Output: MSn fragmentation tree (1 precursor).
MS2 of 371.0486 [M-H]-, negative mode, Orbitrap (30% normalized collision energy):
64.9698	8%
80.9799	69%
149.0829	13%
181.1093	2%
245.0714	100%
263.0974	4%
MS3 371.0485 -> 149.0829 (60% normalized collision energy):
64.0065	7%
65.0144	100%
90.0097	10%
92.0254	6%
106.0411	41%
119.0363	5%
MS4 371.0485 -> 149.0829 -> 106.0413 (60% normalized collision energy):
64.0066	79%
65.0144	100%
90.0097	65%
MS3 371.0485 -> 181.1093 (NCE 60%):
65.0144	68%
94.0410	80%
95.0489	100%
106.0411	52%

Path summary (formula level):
C13H15N4O5S2- -(C6H6O5S2)-> C7H9N4- -(C2H5N)-> C5H4N3-
C13H15N4O5S2- -(C5H2O4S2)-> C8H13N4O-
Q: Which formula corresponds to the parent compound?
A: C13H16N4O5S2
Q: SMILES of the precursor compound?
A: COCCn1nnc2c1CCN(S(=O)(=O)c1cc(C(=O)O)cs1)C2
